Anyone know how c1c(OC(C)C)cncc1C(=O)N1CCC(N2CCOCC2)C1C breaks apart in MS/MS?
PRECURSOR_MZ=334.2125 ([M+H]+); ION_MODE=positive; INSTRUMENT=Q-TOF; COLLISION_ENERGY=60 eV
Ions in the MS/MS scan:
strong (>30%): 94.0295 [C5H4NO+] 96.0449 [C5H6NO+] 124.0398 [C6H6NO2+] 126.0919 [C7H12NO+] 151.0509 [C7H7N2O2+]
medium (5-30%): 82.0658 [C5H8N+] 84.0817 [C5H10N+] 95.0370 [C5H5NO+] 98.0973 [C6H12N+] 122.0242 [C6H4NO2+] 165.0664 [C8H9N2O2+] 177.0664 [C9H9N2O2+]
